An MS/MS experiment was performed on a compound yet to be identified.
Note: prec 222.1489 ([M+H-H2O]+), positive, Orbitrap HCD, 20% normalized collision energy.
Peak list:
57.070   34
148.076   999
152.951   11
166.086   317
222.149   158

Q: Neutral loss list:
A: C4H8 (butene) to 166.086
Q: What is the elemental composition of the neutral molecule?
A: C13H21NO3
Q: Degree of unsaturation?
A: 4
Q: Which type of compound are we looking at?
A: Benzene and substituted derivatives / Benzyl alcohols
Q: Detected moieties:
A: phenol; alcohol; secondary amine; benzene ring
Q: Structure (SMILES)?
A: OCc1cc(C(O)CNC(C)(C)C)ccc1O
Q: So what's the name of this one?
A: Salbutamol
